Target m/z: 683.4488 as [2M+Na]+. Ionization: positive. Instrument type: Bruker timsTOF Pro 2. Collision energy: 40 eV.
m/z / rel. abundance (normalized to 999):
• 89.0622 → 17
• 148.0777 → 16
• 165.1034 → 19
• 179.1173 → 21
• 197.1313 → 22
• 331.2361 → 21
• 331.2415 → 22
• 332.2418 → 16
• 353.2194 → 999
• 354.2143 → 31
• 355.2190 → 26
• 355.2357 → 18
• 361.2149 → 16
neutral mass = 330.2307
precursor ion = C40H60N4NaO4+
fragments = 353.2194 C20H30N2NaO2+
formula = C20H30N2O2
rdbe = 7
smiles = CC(CCc1ccc(O)cc1)NC1CCN(C(=O)C2CCCC2)C1
